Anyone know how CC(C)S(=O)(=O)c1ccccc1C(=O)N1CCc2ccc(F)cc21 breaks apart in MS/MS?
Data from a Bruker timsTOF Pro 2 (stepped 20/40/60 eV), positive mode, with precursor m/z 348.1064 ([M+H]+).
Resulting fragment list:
m/z height
76.0307 4
97.0112 4
104.0262 12
113.0058 3
168.9960 100
170.9909 5
211.0425 11
Ion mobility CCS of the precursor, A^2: 172.5
